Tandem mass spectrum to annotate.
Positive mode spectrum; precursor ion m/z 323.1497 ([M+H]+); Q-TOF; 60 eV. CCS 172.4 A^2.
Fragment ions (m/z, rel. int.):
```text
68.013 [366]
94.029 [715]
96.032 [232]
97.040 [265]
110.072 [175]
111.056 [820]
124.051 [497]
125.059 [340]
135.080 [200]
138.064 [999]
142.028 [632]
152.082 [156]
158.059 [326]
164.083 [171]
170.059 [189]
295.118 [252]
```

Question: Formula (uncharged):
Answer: C13H18F4N4O
Question: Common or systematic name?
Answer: 4-ethoxy-6-[4-(2,2,3,3-tetrafluoropropyl)piperazin-1-yl]pyrimidine
Question: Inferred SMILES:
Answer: CCOc1cc(N2CCN(CC(F)(F)C(F)F)CC2)ncn1
